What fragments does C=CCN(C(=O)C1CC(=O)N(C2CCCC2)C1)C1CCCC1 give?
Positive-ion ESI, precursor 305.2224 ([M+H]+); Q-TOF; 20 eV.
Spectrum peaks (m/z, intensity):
| m/z | rel. int. |
|---|---|
| 98.0966 | 99 |
| 122.0604 | 3 |
| 126.1281 | 7 |
| 140.0711 | 26 |
| 169.0977 | 28 |
| 208.1339 | 85 |
| 237.1603 | 49 |
| 305.2226 | 100 |
Ion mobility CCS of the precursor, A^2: 178.8
